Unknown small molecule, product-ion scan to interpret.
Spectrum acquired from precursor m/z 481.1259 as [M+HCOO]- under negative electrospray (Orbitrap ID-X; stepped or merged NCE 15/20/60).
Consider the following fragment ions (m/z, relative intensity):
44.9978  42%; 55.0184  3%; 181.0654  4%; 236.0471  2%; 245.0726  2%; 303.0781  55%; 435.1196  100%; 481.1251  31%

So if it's [M+HCOO]-, the molecule itself is 481.1259 - 44.9982 = 436.1277 Da.
Accurate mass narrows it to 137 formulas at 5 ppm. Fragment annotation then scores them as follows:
C16H20N8O5S -0.1 ppm, 100%
C13H22Cl2F4N8 -0.8 ppm, 100%
C22H18F2N6S -1.1 ppm, 100%
C20H21FN2O8 -1.1 ppm, 100%
C22H25ClO7 -2.7 ppm, 100%
Tie-break: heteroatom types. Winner C22H25ClO7 (-2.7 ppm, RDBE 10); runner-up C16H20N8O5S needs more element kinds.
Product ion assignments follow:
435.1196 C22H24ClO7-, loss of formic acid from the adduct (CH2O2)
303.0781 C17H16ClO3-, loss of C6H10O6
181.0654 C13H9O-, loss of C10H17ClO8
Assigned: Ertugliflozin / C22H25ClO7 / CCOc1ccc(Cc2cc(C34OCC(CO)(O3)C(O)C(O)C4O)ccc2Cl)cc1
